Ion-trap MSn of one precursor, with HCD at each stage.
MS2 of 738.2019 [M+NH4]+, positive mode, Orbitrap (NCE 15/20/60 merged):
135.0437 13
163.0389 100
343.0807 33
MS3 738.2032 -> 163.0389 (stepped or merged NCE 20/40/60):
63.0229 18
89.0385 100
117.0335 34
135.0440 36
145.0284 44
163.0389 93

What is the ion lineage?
C36H36NO16+ -(C27H29NO13)-> C9H7O3+
{"formula": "C36H32O16", "class": "Lignans, neolignans and related compounds > Cyclobutane lignans", "smiles": "O=C(O)C(Cc1ccc(O)c(O)c1)OC(=O)C1C(C(=O)OC(Cc2ccc(O)c(O)c2)C(=O)O)C(c2ccc(O)c(O)c2)C1c1ccc(O)c(O)c1", "name": "Sagerinic acid"}
